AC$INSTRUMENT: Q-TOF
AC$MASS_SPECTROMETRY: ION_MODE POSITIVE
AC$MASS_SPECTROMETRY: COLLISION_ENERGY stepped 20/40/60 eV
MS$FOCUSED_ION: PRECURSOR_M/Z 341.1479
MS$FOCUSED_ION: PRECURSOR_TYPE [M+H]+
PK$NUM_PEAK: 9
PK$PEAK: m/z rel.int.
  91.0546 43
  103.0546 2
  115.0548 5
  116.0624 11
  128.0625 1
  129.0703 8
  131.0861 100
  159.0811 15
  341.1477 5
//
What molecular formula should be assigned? C17H19F3N2O2. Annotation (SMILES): Cc1ccccc1C1(C(=O)N2CC(C(N)=O)C(C(F)(F)F)C2)CC1.
